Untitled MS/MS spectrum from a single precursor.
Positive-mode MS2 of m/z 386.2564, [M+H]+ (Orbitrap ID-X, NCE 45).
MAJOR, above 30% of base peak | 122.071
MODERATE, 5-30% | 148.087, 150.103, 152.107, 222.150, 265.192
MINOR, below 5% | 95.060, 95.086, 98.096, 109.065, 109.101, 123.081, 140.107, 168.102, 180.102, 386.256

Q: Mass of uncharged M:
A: 385.2478
Q: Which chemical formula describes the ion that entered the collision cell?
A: C21H32N5O2+
Q: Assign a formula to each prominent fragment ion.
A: 222.150 C13H20NO2+, 152.107 C9H14NO+, 150.103 C8H12N3+, 148.087 C8H10N3+, 122.071 C6H8N3+
Q: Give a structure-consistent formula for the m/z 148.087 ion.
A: C8H10N3+
Q: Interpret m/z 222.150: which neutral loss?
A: C8H12N4
Q: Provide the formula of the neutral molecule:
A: C21H31N5O2
Q: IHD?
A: 9
Q: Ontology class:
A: Organoheterocyclic compounds > Diazinanes > Piperazines
Q: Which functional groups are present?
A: imide; tertiary amine; piperazine; pyrimidine
Q: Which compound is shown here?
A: buspirone
Q: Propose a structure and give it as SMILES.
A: O=C1CC2(CCCC2)CC(=O)N1CCCCN1CCN(c2ncccn2)CC1
